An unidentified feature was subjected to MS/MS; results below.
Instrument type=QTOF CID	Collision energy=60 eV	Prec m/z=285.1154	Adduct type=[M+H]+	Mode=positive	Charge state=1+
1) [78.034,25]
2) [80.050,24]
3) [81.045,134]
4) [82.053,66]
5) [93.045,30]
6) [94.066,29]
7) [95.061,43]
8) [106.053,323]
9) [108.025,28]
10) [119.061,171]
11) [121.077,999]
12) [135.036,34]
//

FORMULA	C15H13FN4O
SMILES	C1(C(=O)Nc2ccc(F)c(C#N)c2)CCn2ccnc2C1
